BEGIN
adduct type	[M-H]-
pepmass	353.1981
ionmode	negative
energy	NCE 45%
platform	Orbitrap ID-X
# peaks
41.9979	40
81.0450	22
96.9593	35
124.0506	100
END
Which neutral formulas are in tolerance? C20H26N4O2 (-0.6 ppm), C20H34OS2 (+0.8 ppm), C15H29F3N4S (-3.2 ppm), C14H32Cl2N6 (-3.3 ppm); 18 CHNOPSFCl formulas within 5 ppm. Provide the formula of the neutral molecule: C20H26N4O2. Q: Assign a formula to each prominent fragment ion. 41.9979 CNO-. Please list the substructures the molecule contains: amide; alcohol; tertiary amine; benzene ring; piperidine; pyrrolidine; pyrazole. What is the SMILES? N1(C(=O)c2cc(C)[nH]n2)CCC(O)(c2ccccc2)C(N2CCCC2)C1. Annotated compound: 1-(3-METHYL-1H-PYRAZOLE-5-CARBONYL)-4-PHENYL-3-(PYRROLIDIN-1-YL)PIPERIDIN-4-OL.
